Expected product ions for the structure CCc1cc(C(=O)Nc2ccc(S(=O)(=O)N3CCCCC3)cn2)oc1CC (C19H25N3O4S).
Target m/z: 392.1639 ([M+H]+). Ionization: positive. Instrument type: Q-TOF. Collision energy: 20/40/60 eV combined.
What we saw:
strong (>30%): 151.076 [C9H11O2+] 392.165 [C19H26N3O4S+]
medium (5-30%): 84.082 [C5H10N+] 95.086 [C7H11+] 125.097 [C8H13O+] 374.154 [C19H24N3O3S+]
weak (<5%): 148.043 [C5H10NO2S+] 261.124 268.076 309.091 [C14H17N2O4S+] 336.138 [C16H22N3O3S+]
